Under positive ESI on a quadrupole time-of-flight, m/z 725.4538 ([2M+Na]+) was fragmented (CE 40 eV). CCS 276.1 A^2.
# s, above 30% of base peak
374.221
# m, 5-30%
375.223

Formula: C22H29N3O
